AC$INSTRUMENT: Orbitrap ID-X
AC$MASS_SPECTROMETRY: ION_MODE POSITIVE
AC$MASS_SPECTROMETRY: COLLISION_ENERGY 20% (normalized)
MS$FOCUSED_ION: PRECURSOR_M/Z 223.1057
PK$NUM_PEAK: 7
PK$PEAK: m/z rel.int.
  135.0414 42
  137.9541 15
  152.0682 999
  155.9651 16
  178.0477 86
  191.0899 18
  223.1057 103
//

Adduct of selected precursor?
[M+Na]+
What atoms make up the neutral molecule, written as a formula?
C9H16N2O3
Peak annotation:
178.0477 C7H9NNaO3+; 152.0682 C6H11NNaO2+; 135.0414 C6H8NaO2+
IHD?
3
Functional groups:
carboxylic acid; urea
Proposed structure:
CCNC(=O)NC1(C(=O)O)CCCC1
